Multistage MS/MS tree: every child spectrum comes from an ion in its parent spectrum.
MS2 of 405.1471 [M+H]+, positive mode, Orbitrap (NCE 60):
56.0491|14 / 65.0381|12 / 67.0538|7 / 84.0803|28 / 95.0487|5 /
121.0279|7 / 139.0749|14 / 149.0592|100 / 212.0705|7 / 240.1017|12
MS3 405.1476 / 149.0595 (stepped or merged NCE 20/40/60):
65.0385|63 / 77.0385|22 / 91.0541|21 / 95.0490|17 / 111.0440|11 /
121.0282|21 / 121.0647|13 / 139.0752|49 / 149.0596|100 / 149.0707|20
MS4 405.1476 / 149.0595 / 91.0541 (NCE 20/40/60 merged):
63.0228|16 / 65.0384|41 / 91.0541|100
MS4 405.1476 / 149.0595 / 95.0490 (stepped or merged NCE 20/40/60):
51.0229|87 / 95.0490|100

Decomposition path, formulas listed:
C20H25N2O5S+, minus C11H16N2O3S gives C9H9O2+, minus C2H2O2 gives C7H7+
C20H25N2O5S+, minus C11H16N2O3S gives C9H9O2+, minus C3H2O gives C6H7O+
Formula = C20H24N2O5S
Smiles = CCOc1cccc(C(=O)Nc2ccc(S(=O)(=O)NCC3CCCO3)cc2)c1
